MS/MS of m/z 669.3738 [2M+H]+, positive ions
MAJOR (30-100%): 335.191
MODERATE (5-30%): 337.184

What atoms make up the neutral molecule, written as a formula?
C17H26N4OS
Identify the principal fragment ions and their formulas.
335.191 C17H27N4OS+
Give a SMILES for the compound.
Cc1nc(C(C)(C)C)sc1C(=O)N(Cc1cnn(C)c1)C(C)C
Which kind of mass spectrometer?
Bruker timsTOF Pro 2
Which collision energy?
40 eV
Collision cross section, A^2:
261.8
